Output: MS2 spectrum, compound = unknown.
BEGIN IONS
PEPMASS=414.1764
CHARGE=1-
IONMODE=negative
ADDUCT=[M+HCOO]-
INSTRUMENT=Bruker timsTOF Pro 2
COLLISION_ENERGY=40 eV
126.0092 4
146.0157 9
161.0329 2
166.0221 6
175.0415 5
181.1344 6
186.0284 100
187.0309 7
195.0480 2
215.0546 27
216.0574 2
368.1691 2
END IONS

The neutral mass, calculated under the [M+HCOO]- assumption, is 414.1764 - 44.9982 = 369.1782 Da.
Of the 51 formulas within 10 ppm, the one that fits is C17H22F3N5O (+1.5 ppm, RDBE 8).
Explained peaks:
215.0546 C8H6F3N4-, loss of C10H17NO3
186.0284 C7H3F3N3-, loss of C11H20N2O3
181.1344 C10H17N2O-, loss of C8H6F3N3O2
166.0221 C7H2F2N3-, loss of C11H21FN2O3
146.0157 C7HFN3-, loss of C11H22F2N2O3
Substructure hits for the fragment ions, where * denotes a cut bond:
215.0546 *NCc1nnc2ccc(C(F)(F)F)cn12
186.0284 *c1nnc2ccc(C(F)(F)F)cn12
181.1344 *CNC(=O)NCC1(CCC)CCC1
Correct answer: CCCC1(CNC(=O)NCc2nnc3ccc(C(F)(F)F)cn23)CCC1 with formula C17H22F3N5O
